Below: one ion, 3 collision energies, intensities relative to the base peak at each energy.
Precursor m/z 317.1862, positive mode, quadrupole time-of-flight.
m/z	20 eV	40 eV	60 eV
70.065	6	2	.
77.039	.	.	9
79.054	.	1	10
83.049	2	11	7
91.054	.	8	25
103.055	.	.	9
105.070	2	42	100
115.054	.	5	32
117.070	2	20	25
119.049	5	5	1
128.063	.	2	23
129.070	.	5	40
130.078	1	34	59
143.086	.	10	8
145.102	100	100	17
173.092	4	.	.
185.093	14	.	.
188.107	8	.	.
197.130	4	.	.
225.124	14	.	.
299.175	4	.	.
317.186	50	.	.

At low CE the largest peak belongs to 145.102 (C11H13+); by high CE, 105.070 (C8H9+) is largest.
Q: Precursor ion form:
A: [M+H]+
Q: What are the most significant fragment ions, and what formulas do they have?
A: 225.124 C11H17N2O3+, 185.093 C8H13N2O3+, 145.102 C11H13+, 143.086 C11H11+, 130.078 C10H10+, 129.070 C10H9+, 128.063 C10H8+, 117.070 C9H9+
Q: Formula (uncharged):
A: C18H24N2O3
Q: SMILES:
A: c1(C)ccc(C2CCCN2C(=O)C(=O)NCC2CCOC2)cc1
